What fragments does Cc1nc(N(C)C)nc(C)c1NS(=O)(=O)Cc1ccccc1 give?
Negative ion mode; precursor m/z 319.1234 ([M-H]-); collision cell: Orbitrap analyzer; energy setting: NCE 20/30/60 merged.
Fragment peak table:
major (above 30% of base peak): 319.123 [C15H19N4O2S-] 164.106 [C8H12N4-] 63.962 [O2S-] 155.016 [C7H7O2S-] | moderate (5-30%): 228.068 [C8H12N4O2S-] 166.085
